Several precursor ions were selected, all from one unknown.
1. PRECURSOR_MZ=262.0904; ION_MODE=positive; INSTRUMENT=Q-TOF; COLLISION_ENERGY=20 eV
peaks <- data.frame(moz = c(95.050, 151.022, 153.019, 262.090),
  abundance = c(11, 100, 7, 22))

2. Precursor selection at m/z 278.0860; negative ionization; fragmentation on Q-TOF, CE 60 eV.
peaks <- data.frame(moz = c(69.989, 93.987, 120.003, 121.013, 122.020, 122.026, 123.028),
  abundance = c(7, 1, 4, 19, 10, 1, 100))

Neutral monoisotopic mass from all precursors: 279.0937 from 262.0904 as [M+H-H2O]+; 279.0933 from 278.0860 as [M-H]-.
formula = C14H17NO3S
fragments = from the [M-H]- precursor, 123.028 C7H7S-, 122.020 C7H6S-, 121.013 C7H5S-, 120.003 C7H4S-
smiles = O=C(NC1CCCC1C(=O)O)c1cc2c(s1)CCC2
name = rac-(1R,2S)-2-{4H,5H,6H-cyclopenta[b]thiophene-2-amido}cyclopentane-1-carboxylic acid
